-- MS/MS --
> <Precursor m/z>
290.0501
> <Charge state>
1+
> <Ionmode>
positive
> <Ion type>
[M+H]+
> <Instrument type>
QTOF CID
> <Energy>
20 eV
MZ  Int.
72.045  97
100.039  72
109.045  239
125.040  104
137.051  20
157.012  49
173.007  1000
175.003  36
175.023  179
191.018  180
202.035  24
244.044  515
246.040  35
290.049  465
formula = C11H12FNO5S
smiles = Cc1cccc(F)c1S(=O)(=O)N1CC(O)(C(=O)O)C1
